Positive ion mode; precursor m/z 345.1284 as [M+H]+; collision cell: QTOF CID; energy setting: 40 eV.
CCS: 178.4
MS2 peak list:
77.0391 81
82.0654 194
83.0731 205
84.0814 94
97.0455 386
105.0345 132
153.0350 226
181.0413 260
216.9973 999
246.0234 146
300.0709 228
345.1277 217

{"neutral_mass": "344.1206", "precursor_ion": "C15H22FN2O4S+", "fragments": "300.0709 C13H15FNO4S+, 216.9973 C8H6FO4S+, 153.0350 C8H6FO2+, 97.0455 C6H6F+, 83.0731 C5H9N+", "formula": "C15H21FN2O4S", "rdbe": "6", "smiles": "Cc1cc(C(=O)O)c(F)c(S(=O)(=O)N2CCC(CN(C)C)C2)c1"}
